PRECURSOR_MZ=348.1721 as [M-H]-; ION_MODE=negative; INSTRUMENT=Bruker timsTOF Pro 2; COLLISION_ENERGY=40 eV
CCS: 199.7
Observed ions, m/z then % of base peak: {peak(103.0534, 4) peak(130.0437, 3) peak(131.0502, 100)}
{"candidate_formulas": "C21H23N3O2 (+1.0 ppm), C11H24FN9OS (-4.2 ppm), C13H27F4N3OS (-4.9 ppm), C13H24FN5O5 (+9.2 ppm); 39 CHNOPSFCl formulas within 10 ppm", "formula": "C21H23N3O2", "fragments": "131.0502 C9H7O-, 103.0534 C8H7-", "smiles": "O=C(NCc1ccc(N2CCCCC2)nc1)C1=Cc2ccccc2OC1"}
